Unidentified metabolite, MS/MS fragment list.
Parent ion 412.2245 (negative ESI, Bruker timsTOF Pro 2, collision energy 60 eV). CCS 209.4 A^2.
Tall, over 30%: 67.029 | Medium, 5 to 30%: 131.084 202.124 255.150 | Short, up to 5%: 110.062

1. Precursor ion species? [M+HCOO]-
2. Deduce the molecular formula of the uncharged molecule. C22H29N3O2
3. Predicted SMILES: O=C(CCCc1ccc(C2CC2)cc1)NC1CC(Cn2ccnc2)CC1O
